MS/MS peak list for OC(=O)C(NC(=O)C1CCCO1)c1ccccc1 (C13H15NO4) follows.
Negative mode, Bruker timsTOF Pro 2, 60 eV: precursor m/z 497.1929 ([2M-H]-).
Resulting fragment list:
# Large (over 30%)
176.0720 [C10H10NO2-], 204.1029 [C12H14NO2-], 174.0921 [C11H12NO-]
# Medium (5 to 30%)
148.0772 [C9H10NO-], 132.0466 [C8H6NO-], 104.0495 [C7H6N-], 162.0577 [C9H8NO2-]
# Small (up to 5%)
99.0439
